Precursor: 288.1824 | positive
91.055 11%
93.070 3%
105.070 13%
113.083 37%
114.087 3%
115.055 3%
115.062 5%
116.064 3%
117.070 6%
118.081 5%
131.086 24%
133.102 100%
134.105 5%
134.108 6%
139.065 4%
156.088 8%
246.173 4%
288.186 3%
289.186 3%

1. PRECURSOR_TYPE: [M+H]+
2. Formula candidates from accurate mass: C15H21N5O (+1.8 ppm), C15H29NS2 (+3.4 ppm), C14H26ClN3O (-4.6 ppm), C10H21F4N5 (+6.3 ppm), C14H25NO5 (+6.4 ppm); 10 CHNOPSFCl formulas within 10 ppm
3. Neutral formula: C15H21N5O
4. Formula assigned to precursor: C15H22N5O+
5. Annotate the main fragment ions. 246.173 C13H20N5+, 156.088 C5H10N5O+, 133.102 C10H13+, 131.086 C10H11+, 117.070 C9H9+, 113.083 C4H9N4+, 105.070 C8H9+, 91.055 C7H7+
6. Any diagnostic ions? 91.055 = benzyl/tropylium
7. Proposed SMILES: Cc1cccc(C(C)NC(=O)N(C)Cc2nnc[nH]2)c1C
8. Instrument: Bruker timsTOF Pro 2
9. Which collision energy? 20/40/60 eV combined
10. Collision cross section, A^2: 245.5
